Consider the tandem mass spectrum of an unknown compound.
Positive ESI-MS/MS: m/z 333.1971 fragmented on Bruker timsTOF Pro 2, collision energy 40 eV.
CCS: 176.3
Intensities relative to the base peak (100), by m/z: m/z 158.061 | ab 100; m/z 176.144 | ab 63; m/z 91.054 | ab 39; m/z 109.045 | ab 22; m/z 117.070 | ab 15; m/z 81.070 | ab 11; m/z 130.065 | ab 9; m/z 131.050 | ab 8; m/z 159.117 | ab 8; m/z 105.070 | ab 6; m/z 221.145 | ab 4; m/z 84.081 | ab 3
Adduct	[M+H]+
Precursor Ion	C22H25N2O+
Formula	C22H24N2O
Groups	tertiary amine; benzene ring; pyridine; piperidine
Smiles	CC1(c2ccccc2)CCCN(Cc2c[nH]c(=O)c3ccccc23)C1
